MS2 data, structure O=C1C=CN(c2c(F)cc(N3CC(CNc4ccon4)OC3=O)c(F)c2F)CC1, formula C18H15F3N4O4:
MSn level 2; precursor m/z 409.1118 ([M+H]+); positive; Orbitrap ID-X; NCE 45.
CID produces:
m/z 97.0393 (I=552); m/z 111.0549 (I=641); m/z 123.0549 (I=1000); m/z 141.0656 (I=541); m/z 243.0736 (I=628); m/z 255.0742 (I=521); m/z 269.0531 (I=820); m/z 281.0895 (I=543)
